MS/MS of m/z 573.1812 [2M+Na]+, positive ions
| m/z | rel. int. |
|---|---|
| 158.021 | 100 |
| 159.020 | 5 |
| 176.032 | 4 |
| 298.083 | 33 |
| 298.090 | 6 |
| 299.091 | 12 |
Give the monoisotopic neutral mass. 275.0958. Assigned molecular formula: C15H14FNO3. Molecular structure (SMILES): Cc1ccc(C(=O)OCCc2ccc(F)cc2)c(=O)[nH]1. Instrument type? Bruker timsTOF Pro 2. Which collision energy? 60 eV. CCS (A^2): 230.0.
